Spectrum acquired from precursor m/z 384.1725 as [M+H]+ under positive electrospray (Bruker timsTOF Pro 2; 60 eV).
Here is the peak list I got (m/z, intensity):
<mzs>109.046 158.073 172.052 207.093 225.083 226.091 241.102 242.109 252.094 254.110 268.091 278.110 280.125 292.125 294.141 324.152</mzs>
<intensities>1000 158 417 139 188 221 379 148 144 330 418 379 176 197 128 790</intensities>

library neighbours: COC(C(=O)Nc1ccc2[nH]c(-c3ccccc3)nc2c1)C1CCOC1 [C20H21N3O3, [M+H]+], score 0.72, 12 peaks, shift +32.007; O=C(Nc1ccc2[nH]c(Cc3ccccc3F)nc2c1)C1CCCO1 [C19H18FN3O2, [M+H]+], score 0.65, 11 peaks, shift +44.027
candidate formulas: C21H22FN3O3 (+1.8 ppm), C14H27F2N5OS2 (+7.1 ppm), C18H23F6NO (-8.2 ppm); 82 CHNOPSFCl formulas within 10 ppm
formula: C21H22FN3O3
diagnostic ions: 109.046 = fluorobenzyl
smiles: COC(C(=O)Nc1ccc2[nH]c(Cc3ccccc3F)nc2c1)C1CCOC1
